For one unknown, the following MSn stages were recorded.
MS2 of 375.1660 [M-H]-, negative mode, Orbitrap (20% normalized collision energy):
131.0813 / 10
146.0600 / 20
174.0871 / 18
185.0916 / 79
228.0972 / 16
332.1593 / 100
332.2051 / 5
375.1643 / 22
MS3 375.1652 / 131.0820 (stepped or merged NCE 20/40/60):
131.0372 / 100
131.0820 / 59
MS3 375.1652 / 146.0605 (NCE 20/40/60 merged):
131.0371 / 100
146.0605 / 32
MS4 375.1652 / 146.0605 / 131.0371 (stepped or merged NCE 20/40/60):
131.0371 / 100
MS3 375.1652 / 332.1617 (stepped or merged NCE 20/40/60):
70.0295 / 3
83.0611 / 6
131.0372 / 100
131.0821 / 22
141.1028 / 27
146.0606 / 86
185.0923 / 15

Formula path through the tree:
C18H23N4O5-, minus C13H12N2O3 gives C5H11N2O2-
C18H23N4O5-, minus C9H15N3O4 gives C9H8NO-, minus CH3 gives C8H5NO-
C18H23N4O5-, minus CHNO gives C17H22N3O4-
Question: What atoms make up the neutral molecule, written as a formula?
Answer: C18H24N4O5
Question: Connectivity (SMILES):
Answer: COc1cccc2ccn(CCC(=O)NC(CCCNC(N)=O)C(=O)O)c12
